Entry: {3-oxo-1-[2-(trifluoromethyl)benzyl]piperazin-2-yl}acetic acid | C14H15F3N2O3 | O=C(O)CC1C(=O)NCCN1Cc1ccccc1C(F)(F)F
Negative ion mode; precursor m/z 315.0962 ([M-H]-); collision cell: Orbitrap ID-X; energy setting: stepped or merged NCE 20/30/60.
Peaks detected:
41.9980[7.1] | 70.0292[2.8] | 109.0401[3.6] | 111.0556[100.0] | 155.0453[11.2] | 159.0417[38.5] | 315.0951[7.0]
